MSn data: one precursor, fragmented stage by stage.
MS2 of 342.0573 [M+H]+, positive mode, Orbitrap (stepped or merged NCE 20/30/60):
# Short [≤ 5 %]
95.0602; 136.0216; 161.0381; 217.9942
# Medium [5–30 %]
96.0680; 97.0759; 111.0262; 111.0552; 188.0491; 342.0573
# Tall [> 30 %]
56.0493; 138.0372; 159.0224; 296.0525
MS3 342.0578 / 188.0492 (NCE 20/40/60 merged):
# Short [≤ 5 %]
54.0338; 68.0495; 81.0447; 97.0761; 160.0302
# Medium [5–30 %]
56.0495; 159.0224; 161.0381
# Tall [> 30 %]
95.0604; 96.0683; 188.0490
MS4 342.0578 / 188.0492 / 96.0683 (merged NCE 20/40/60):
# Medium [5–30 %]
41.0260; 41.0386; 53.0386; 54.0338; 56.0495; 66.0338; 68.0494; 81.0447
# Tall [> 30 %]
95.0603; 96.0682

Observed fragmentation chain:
C13H16N3O4S2+, minus C7H6O2S gives C6H10N3O2S+, minus CH2NO2S gives C5H8N2+
1. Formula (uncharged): C13H15N3O4S2
2. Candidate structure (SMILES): n1(C)ncc(S(=O)(=O)N2CCc3sccc3C2C(=O)O)c1C
